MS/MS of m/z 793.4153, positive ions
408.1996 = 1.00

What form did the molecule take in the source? [2M+Na]+
Based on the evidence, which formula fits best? C20H27N5O3
MS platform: Bruker timsTOF Pro 2
Collision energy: 40 eV
CCS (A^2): 284.2
